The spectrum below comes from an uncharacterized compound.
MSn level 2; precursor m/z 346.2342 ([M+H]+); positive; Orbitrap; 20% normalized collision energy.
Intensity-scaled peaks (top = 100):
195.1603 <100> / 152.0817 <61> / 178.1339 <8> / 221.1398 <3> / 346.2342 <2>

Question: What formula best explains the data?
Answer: C17H27N7O
Question: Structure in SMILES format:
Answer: CCCn1nccc1NC(=O)NC1CCCN(c2cc(C)nn2C)C1
